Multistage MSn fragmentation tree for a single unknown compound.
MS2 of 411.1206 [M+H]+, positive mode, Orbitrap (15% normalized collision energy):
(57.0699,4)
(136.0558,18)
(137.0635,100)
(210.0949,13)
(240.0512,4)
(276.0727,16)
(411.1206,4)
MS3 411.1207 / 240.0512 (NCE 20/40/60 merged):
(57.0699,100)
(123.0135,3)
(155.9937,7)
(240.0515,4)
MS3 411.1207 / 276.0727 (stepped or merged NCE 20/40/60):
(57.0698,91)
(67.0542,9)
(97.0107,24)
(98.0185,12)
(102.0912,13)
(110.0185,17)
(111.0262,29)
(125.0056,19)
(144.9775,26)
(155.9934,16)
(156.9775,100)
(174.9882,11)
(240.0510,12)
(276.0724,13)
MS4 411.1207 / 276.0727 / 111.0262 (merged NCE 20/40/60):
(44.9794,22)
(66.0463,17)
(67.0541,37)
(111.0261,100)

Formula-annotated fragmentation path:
C19H24FN2O3S2+, minus C8H10FNO2 gives C11H14NOS2+
C19H24FN2O3S2+, minus C8H6FN gives C11H18NO3S2+, minus C5H11NO3S gives C6H7S+
1. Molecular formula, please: C19H23FN2O3S2
2. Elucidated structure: CC(C)(C)C(=O)NCCc1ccc(S(=O)(=O)N2CCc3cc(F)ccc32)s1
